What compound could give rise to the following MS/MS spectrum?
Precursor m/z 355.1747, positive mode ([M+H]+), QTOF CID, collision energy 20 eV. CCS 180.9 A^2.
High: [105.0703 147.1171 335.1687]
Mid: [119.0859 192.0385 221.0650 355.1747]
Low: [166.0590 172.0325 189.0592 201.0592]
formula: C17H21F3N4O
smiles: CC(C)Cc1ccccc1CNC(=O)Nc1cn(C)nc1C(F)(F)F
